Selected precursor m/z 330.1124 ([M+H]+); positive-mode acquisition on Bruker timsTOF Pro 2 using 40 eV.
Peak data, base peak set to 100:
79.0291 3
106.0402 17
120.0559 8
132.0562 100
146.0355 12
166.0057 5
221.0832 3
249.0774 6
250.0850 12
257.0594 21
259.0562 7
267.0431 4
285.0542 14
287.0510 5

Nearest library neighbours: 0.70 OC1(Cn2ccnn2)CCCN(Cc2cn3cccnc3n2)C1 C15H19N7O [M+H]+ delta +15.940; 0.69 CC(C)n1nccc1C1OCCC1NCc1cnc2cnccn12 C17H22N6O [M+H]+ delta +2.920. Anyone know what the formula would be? C16H16ClN5O. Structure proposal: CCNC(=O)c1cc(Cl)ccc1NCc1cn2cccnc2n1.
